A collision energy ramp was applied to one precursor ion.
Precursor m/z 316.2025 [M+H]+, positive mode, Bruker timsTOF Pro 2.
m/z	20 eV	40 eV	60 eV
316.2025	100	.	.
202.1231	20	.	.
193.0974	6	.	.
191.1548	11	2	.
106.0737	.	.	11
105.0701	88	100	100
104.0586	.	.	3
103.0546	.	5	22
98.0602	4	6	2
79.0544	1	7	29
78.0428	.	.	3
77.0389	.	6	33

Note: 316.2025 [C18H26N3O2+] is the top peak at low CE, replaced by 105.0701 [C8H9+] once the energy is high.
FORMULA	C18H25N3O2
SMILES	c1ccc(CN2CCN(C(=O)C3CCCC(=O)N3)CC2)cc1C
